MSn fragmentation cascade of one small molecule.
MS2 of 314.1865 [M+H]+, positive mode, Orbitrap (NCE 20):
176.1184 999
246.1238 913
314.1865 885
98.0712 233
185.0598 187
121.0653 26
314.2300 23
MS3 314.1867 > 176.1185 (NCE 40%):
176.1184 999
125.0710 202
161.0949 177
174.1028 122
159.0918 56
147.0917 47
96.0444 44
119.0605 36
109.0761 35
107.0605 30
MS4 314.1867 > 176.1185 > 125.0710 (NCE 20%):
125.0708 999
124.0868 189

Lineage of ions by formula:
C18H24N3O2+ -(C8H10O2)-> C10H14N3+
1. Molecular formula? C18H23N3O2
2. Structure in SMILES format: N(C(=O)Cc1cccc(OC)c1)c1cnn(C2CCCC2)c1C
